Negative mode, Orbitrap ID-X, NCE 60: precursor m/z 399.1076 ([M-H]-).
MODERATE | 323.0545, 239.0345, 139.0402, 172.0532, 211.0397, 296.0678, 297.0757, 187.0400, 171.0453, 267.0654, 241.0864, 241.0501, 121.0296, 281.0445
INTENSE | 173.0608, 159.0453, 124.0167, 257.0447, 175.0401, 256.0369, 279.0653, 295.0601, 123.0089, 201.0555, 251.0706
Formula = C21H20O8
Class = Lignans, neolignans and related compounds > Lignan lactones
Smiles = COc1cc(C2c3cc4c(c(O)c3CC3COC(=O)C32)OCO4)cc(OC)c1O
Name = 4-hydroxy-9-(4-hydroxy-3,5-dimethoxy-phenyl)-5a,6,8a,9-tetrahydro-5H-isobenzofuro[6,5-f][1,3]benzodioxol-8-one
Main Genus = Podophyllum
